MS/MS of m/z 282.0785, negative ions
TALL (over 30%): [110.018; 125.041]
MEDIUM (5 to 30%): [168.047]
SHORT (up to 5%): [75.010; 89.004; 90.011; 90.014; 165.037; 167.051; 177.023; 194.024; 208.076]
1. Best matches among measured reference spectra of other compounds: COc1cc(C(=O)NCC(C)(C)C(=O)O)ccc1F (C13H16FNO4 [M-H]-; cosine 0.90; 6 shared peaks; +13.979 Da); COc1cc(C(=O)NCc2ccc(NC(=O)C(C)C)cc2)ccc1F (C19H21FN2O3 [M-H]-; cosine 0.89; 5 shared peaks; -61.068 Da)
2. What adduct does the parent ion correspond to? [M-H]-
3. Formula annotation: C13H14FNO5
4. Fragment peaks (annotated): 168.047 C8H7FNO2-; 125.041 C7H6FO-; 110.018 C6H3FO-
5. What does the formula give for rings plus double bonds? 7
6. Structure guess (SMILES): COc1cc(C(=O)NC2CCOC2C(=O)O)ccc1F
7. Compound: rac-(2R,3S)-3-(4-fluoro-3-methoxybenzamido)oxolane-2-carboxylic acid
8. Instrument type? Bruker timsTOF Pro 2
9. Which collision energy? 40 eV
10. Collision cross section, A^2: 162.7
